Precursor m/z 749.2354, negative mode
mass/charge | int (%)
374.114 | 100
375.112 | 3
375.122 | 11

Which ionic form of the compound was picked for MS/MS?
[2M-H]-
State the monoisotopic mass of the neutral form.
375.1219
Proposed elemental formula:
C21H17N3O4
Instrument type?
Bruker timsTOF Pro 2
CE:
20 eV
CCS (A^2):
262.8
